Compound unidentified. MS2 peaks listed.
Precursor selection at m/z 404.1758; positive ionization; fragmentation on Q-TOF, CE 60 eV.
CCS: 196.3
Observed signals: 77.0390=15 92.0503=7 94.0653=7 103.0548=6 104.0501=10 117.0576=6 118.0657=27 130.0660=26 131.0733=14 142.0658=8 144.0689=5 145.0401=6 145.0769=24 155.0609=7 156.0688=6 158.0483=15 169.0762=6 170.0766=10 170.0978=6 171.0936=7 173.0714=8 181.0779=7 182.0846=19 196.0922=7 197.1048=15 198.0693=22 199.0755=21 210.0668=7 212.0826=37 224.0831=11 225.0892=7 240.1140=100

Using [M+H]+, the arithmetic 404.1758 - 1.0073 gives 403.1685 Da for M.
110 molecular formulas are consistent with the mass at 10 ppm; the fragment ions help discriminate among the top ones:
C19H25N5O3S +1.8 ppm, 98%
C24H22FN3O2 -2.7 ppm, 93%
C15H24F2N7O2P -3.0 ppm, 94%
Most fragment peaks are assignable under C19H25N5O3S, so it is kept (+1.8 ppm, RDBE 10).
Fragment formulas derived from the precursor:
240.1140 C14H14N3O+, loss of C5H12N2O2S
224.0831 C13H10N3O+, loss of C6H16N2O2S
212.0826 C12H10N3O+, loss of C7H16N2O2S
210.0668 C12H8N3O+, loss of C7H18N2O2S
155.0609 C10H7N2+, loss of C9H19N3O3S
142.0658 C10H8N+, loss of C9H18N4O3S
104.0501 C7H6N+, loss of C12H20N4O3S
94.0653 C6H8N+, loss of C13H18N4O3S
77.0390 C6H5+, loss of C13H21N5O3S; phenyl
The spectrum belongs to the C19H25N5O3S compound Cc1c(C2CC2)nn(-c2ccccc2)c1NC(=O)N1CCC(S(N)(=O)=O)CC1.
